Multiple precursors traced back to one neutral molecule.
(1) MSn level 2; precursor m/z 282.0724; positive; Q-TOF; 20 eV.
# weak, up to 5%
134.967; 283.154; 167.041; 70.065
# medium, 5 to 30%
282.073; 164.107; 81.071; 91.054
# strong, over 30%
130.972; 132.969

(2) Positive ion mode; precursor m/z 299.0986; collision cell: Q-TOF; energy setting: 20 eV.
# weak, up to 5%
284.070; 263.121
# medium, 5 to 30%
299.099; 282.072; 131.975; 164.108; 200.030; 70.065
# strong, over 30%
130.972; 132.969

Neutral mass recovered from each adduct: 298.0917 from 282.0724 as [M+H-NH3]+; 298.0913 from 299.0986 as [M+H]+.
FORMULA: C14H19ClN2OS
FRAGMENTS: from the [M+H]+ precursor, 282.072 C14H17ClNOS+, 200.030 C9H11ClNS+, 164.108 C10H14NO+, 130.972 C5H4ClS+, 70.065 C4H8N+
SMILES: C(C=C)N(Cc1ccc(Cl)s1)C(=O)CC1(N)CCC1
